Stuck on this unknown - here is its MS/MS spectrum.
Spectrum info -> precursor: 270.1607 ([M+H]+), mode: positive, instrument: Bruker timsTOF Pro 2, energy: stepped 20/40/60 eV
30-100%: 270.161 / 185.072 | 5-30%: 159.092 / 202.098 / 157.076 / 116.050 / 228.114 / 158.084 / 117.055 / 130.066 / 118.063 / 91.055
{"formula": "C16H19N3O", "smiles": "Cc1ccn(-c2ccc(C(=O)NC3CC(C)C3)cc2)n1", "name": "4-(3-methyl-1H-pyrazol-1-yl)-N-(3-methylcyclobutyl)benzamide"}
